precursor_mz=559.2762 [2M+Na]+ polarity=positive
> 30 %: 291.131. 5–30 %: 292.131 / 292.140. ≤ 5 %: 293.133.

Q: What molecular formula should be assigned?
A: C13H20N2O4
Q: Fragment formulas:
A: 291.131 C13H20N2NaO4+
Q: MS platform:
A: Bruker timsTOF Pro 2
Q: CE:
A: 40 eV
Q: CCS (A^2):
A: 233.2
